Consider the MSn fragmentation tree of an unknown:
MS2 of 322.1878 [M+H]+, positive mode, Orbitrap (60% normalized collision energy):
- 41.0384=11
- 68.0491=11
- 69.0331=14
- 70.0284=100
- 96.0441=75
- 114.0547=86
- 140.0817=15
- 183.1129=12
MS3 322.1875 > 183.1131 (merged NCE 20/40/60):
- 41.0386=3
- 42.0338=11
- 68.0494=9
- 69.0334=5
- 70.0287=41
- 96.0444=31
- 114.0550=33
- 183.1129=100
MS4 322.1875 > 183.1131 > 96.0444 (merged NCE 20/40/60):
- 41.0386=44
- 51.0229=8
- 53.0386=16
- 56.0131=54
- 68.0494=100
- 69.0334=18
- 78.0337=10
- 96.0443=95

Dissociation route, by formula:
C15H24N5O3+ -(C6H9N3O)-> C9H15N2O2+ -(C4H9NO)-> C5H6NO+
Suggest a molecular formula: C15H23N5O3. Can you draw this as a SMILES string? CN(C)c1ccc(OC2CCN(C(=O)N3CCOCC3)C2)nn1.
